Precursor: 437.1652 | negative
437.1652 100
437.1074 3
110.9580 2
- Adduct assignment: [M-H]-
- Formulas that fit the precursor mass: C23H26N4O3S (-0.2 ppm), C23H32ClO4P (-0.5 ppm), C15H34Cl2FN4O3P (-1.1 ppm), C14H26F4N4O7 (-2.9 ppm), C11H29F2N8O4PS (-3.1 ppm); 98 CHNOPSFCl formulas within 5 ppm
- Chemical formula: C23H26N4O3S
- Looking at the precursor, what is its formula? C23H25N4O3S-
- MS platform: Orbitrap ID-X
- CE: NCE 20
